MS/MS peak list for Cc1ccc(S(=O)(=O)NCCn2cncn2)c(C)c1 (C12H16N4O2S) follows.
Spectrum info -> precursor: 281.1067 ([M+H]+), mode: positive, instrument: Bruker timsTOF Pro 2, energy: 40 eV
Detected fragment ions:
HIGH (over 30%): [105.0707 [C8H9+]]
MID (5 to 30%): [70.0404 [C2H4N3+]; 77.0390 [C6H5+]; 79.0547; 103.0552 [C8H7+]]
LOW (up to 5%): [169.0327 [C8H9O2S+]]
Ion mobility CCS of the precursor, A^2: 164.0
